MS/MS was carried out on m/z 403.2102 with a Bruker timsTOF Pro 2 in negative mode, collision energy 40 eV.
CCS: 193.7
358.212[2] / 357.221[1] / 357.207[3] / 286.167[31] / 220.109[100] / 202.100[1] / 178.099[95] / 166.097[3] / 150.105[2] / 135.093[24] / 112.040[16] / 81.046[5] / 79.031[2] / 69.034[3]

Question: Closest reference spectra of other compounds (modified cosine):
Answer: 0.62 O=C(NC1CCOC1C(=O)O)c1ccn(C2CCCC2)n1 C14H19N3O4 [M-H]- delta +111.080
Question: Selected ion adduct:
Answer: [M+HCOO]-
Question: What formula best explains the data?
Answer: C18H26N6O2
Question: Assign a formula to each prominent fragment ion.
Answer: 286.167 C15H20N5O-; 220.109 C11H14N3O2-; 178.099 C9H12N3O-; 135.093 C8H11N2-; 112.040 C5H6NO2-
Question: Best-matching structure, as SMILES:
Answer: CCN1C(=O)CCC(C(=O)NCc2cn(C)nc2C)C1c1ccnn1C
